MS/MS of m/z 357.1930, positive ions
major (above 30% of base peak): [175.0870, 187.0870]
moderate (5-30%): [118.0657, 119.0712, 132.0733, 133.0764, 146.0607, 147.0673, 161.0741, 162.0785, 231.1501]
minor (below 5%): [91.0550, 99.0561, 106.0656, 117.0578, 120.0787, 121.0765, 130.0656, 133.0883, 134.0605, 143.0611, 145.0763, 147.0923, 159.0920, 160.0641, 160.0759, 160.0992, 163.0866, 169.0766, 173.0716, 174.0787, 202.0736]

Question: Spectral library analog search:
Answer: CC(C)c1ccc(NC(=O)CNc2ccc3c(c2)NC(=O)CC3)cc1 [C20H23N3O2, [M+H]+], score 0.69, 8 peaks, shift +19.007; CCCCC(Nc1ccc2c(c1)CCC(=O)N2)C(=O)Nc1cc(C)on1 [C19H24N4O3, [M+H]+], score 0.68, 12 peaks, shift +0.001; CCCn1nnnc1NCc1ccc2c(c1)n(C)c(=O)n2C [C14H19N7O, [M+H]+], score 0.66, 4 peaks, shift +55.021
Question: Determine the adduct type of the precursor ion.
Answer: [M+H]+
Question: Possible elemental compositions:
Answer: C16H33FO3S2 (+0.6 ppm), C17H29N2O4P (-2.2 ppm), C19H24N4O3 (+2.5 ppm), C14H25ClN8O (+4.9 ppm), C19H27ClF2N2 (+7.4 ppm); 48 CHNOPSFCl formulas within 10 ppm
Question: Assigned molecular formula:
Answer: C19H24N4O3
Question: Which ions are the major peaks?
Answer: 231.1501 C14H19N2O+; 187.0870 C11H11N2O+; 175.0870 C10H11N2O+; 133.0764 C8H9N2+; 118.0657 C8H8N+
Question: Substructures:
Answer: amide; lactam; aniline nitrogen; benzene ring
Question: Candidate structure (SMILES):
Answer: CCCCC(Nc1ccc2c(c1)NC(=O)CC2)C(=O)Nc1cc(C)on1
Question: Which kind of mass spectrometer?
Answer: Bruker timsTOF Pro 2
Question: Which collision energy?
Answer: 60 eV
Question: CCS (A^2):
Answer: 193.8
